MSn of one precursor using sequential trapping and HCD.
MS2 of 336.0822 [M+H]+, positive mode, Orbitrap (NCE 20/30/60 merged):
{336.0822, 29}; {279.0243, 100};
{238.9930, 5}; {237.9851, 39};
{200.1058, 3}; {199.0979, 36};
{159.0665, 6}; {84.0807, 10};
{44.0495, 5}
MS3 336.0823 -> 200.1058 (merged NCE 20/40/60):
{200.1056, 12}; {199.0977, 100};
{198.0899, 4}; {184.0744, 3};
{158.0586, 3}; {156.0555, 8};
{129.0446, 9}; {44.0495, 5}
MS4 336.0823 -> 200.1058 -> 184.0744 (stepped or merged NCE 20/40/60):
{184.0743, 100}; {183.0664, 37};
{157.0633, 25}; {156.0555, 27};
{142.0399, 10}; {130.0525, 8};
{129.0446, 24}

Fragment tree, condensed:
C14H19BrN5+ -(C3H7BrN)-> C11H12N4+ -(CH4)-> C10H8N4+
1. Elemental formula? C14H18BrN5
2. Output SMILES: CN1CCN(c2ncnc3c2c(Br)cn3C2CC2)CC1
